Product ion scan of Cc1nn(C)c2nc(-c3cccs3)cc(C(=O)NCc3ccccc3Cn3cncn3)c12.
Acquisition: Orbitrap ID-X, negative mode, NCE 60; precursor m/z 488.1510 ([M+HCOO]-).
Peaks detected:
41.9983 12 CNO-
68.0253 100 C2H2N3-
213.0371 18
228.0606 15 C12H10N3S-
245.0270 2
